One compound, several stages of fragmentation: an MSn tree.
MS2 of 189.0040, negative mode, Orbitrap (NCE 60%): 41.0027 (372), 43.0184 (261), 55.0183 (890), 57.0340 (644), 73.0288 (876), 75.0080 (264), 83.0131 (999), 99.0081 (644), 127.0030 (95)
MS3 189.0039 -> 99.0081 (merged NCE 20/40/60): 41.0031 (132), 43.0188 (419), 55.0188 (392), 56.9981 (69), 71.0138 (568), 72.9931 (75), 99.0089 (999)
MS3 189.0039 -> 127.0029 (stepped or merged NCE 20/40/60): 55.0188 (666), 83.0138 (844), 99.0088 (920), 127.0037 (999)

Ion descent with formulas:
C6H5O7- -(C2H2O4)-> C4H3O3-
C6H5O7- -(CH2O3)-> C5H3O4-
{"adduct": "[M-H]-", "formula": "C6H6O7", "smiles": "O=C1CC(O)(C(=O)O)C(C(=O)O)O1", "name": "Garcinia lactone", "main_family": "Clusiaceae"}
